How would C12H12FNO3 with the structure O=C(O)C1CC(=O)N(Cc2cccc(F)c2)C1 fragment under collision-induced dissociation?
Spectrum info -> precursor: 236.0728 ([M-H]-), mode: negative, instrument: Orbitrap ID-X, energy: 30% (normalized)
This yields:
mz;abundance
120.025;67
122.041;53
150.035;75
192.082;100
206.062;20
236.072;91
